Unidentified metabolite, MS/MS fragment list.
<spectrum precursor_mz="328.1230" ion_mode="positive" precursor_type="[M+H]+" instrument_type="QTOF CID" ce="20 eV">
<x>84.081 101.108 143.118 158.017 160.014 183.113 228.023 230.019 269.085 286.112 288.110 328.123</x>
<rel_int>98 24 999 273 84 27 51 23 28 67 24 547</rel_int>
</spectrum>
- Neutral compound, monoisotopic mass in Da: 327.1150
- Neutral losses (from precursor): C2H2O (ketene) to 286.112
- Are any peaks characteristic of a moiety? 84.081 = tetrahydropyridinium (piperidine type)
- Formula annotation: C15H19ClFN3O2
- Rings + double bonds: 7
- Structure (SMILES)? CC(=O)NC1CCCN(C(=O)CNc2c(F)cccc2Cl)C1
